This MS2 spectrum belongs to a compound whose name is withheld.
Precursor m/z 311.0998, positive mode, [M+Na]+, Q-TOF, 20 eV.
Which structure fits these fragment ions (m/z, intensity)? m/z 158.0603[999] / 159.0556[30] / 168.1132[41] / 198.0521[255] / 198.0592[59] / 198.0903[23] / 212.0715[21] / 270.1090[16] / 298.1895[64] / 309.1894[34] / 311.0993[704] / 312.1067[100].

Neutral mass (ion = [M+Na]+): 311.0998 - 22.9892 = 288.1106 Da.
36 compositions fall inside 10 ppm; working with C15H16N2O4 (-1.5 ppm; RDBE 9).
Interpreting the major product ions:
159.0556 C9H7N2O+, loss of C6H9NaO3
158.0603 C10H8NO+, loss of C5H8NNaO3
Cleavage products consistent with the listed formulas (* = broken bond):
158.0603 *C(=O)c1cn(C)c2ccccc12
Formula C15H16N2O4 - structure Cn1cc(C(=O)N2CCOCC2C(=O)O)c2ccccc21.
